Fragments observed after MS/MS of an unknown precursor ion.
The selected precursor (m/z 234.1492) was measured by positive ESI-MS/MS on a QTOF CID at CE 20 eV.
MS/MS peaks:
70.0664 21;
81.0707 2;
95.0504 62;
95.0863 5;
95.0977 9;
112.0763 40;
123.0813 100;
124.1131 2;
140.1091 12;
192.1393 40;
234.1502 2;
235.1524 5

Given [M+H-CH3OH]+, one obtains M = 234.1492 + 31.0189 = 265.1681 Da.
We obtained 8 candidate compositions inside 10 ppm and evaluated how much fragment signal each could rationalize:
C15H23NO3 +1.3 ppm, 91%
C12H24FNO4 -3.0 ppm, 44%
C10H24ClN5O +4.5 ppm, 24%
C9H24N5O2P +5.2 ppm, 91%
C8H20FN7O2 +7.1 ppm, 90%
Candidate C15H23NO3 preferred (+1.3 ppm, RDBE 5); candidates such as C9H24N5O2P achieve the same coverage only with more heteroatom kinds.
Peak-by-peak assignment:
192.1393 C12H18NO+, loss of C2H2O
140.1091 C8H14NO+, loss of C6H6O
123.0813 C8H11O+, loss of C6H9NO
112.0763 C6H10NO+, loss of C8H10O
95.0863 C7H11+, loss of C7H9NO2
95.0504 C6H7O+, loss of C8H13NO
70.0664 C4H8N+, loss of C10H12O2
Fragments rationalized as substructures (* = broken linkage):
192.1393 *C(NC(=O)CC1=CCCCC1)C1CC1
140.1091 *NC(=O)CC1=CCCCC1
123.0813 *C(=O)CC1=CCCCC1
95.0863 *CC1=CCCCC1
We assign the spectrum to methyl 3-[2-(cyclohex-1-en-1-yl)acetamido]-3-cyclopropylpropanoate, formula C15H23NO3, SMILES COC(=O)CC(NC(=O)CC1=CCCCC1)C1CC1.
